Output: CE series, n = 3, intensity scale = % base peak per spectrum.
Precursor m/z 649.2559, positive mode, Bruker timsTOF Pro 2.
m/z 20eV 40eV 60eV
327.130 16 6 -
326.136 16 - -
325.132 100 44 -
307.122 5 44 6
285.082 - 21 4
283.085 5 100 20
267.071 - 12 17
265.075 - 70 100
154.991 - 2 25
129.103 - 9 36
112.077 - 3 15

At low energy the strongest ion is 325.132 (C16H22ClN2O3+), but at high energy 265.075 (C13H14ClN2O2+) outgrows it.
1. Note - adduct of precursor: [2M+H]+
2. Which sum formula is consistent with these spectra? C16H21ClN2O3
3. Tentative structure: CC(C)Oc1ccc(Cl)cc1C(=O)NCC1CCCC(=O)N1
